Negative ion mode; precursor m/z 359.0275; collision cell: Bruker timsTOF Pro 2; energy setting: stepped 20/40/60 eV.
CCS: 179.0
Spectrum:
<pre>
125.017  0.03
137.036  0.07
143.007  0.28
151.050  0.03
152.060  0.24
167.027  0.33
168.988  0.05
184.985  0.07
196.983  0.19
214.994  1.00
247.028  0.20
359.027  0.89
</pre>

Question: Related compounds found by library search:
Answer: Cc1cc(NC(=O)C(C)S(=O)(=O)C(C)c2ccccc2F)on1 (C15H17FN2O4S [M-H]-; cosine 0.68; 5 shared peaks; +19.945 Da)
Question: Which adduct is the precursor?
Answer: [M-H]-
Question: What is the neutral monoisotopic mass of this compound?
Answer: 360.0347
Question: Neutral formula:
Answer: C14H14ClFN2O4S
Question: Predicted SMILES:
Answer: Cc1cc(NC(=O)C(C)S(=O)(=O)Cc2c(F)cccc2Cl)on1
